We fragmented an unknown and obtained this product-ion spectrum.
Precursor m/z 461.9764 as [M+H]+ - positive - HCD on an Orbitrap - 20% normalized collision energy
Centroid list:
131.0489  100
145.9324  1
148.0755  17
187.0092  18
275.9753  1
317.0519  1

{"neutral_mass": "460.9690", "precursor_ion": "C18H16Cl4N3OS+", "fragments": "187.0092 C7H8ClN2S+, 148.0755 C9H10NO+, 131.0489 C9H7O+", "formula": "C18H15Cl4N3OS", "rdbe": "11", "class": "Cinnamic acids and derivatives / Cinnamic acid amides", "groups": "amide; aniline nitrogen; benzene ring; aryl chloride", "smiles": "c1cc(NC(=S)NC(NC(=O)C=Cc2ccccc2)C(Cl)(Cl)Cl)ccc1Cl"}
